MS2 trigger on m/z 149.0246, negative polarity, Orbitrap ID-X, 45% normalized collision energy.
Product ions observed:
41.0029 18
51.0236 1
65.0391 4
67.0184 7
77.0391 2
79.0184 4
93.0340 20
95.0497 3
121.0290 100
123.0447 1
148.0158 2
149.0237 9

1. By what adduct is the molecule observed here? [M-H]-
2. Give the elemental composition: C8H6O3
3. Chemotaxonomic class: Organoheterocyclic compounds > Benzofurans
4. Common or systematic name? 6-hydroxybenzofuran-3(2H)-one
5. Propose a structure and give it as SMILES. O=C1COc2cc(O)ccc21
